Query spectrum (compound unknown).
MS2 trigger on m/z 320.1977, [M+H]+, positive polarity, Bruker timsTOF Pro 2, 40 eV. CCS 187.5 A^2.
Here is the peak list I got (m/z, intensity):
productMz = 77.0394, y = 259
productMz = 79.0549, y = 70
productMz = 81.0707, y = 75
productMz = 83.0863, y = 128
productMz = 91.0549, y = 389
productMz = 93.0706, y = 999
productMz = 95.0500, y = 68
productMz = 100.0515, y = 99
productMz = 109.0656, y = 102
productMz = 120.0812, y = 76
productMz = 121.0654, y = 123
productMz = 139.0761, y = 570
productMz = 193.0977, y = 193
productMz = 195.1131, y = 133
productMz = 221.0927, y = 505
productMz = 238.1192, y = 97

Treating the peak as [M+H]+ leaves a neutral of 320.1977 - 1.0073 = 319.1904 Da.
The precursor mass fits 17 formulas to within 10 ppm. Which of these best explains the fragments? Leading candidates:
C10H25N9OS +0.5 ppm, 100%
C17H25N3O3 +2.6 ppm, 100%
C11H26N7O2P +5.8 ppm, 95%
Parsimony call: C17H25N3O3 (+2.6 ppm, RDBE 7) beats C10H25N9OS, which covers the fragments equally but needs more heteroatom kinds.
Major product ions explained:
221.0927 C11H13N2O3+, loss of C6H13N
193.0977 C10H13N2O2+, loss of C7H13NO
93.0706 C7H9+, loss of C10H17N3O3
91.0549 C7H7+, loss of C10H19N3O3
77.0394 C6H5+, loss of C11H21N3O3
The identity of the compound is O=C(Cc1noc(C2CC23CCOCC3)n1)NC1CCCCC1, formula C17H25N3O3.
